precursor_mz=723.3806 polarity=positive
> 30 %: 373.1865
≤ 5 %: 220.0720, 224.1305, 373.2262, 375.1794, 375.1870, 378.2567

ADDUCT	[2M+Na]+
NEUTRAL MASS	350.1954
FORMULA	C17H26N4O4
SMILES	Cc1noc(COC2CN(C(=O)C3COCCN3C3CCCC3)C2)n1
INSTRUMENT	Bruker timsTOF Pro 2
COLLISION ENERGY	60 eV
CCS	269.1
